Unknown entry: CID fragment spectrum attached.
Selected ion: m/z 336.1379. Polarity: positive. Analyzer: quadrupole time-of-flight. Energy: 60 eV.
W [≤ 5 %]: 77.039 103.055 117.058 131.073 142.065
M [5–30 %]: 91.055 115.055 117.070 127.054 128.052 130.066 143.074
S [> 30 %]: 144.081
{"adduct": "[M+H]+", "formula": "C16H21N3O3S", "smiles": "Cc1cc2ccccc2n1CC(=O)N1CCN(S(C)(=O)=O)CC1"}
